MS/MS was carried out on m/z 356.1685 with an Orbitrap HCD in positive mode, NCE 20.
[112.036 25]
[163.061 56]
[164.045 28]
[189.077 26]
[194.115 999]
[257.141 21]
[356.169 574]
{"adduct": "[M+H]+", "candidate_formulas": "C21H25NO2S (+1.8 ppm), C16H20F3N5O (-2.2 ppm), C11H26N5O6P (-2.4 ppm); 22 CHNOPSFCl formulas within 5 ppm", "formula": "C16H20F3N5O", "smiles": "CC(NC(=O)c1cc2ncccn2n1)C1CCN(CC(F)(F)F)CC1"}
